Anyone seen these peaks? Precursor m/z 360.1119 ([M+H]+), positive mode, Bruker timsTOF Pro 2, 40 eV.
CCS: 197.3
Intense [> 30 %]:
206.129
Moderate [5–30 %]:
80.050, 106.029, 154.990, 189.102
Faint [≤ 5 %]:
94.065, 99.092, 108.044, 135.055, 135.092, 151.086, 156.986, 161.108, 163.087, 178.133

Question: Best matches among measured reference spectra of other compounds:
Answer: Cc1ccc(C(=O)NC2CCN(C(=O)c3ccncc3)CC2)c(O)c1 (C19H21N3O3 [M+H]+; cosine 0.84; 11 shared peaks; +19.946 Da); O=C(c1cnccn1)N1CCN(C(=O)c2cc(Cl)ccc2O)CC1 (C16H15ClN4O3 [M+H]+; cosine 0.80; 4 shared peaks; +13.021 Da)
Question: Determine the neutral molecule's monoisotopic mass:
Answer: 359.1037
Question: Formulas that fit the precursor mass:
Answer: C16H23ClNO4P (-1.9 ppm), C14H11F2N9O (-2.3 ppm), C18H18ClN3O3 (+2.7 ppm), C12H19F2NO9 (+5.1 ppm), C12H17N5O8 (-8.6 ppm); 92 CHNOPSFCl formulas within 10 ppm
Question: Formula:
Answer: C18H18ClN3O3
Question: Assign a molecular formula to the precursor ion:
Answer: C18H19ClN3O3+
Question: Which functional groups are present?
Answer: amide, phenol, benzene ring, pyridine, piperidine, aryl chloride
Question: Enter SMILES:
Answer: O=C(NC1CCN(C(=O)c2ccncc2)CC1)c1cc(Cl)ccc1O
